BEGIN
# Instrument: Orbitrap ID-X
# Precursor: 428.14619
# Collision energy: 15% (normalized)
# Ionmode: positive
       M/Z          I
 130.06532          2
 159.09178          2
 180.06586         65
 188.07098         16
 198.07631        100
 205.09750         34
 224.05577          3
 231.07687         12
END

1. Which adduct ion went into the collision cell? [M+H]+
2. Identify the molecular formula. C21H21N3O7
3. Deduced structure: C(=O)(Nc1cc(OC)c(OC)cc1C(=O)O)NC(Cc1c[nH]c2ccccc12)C(=O)O
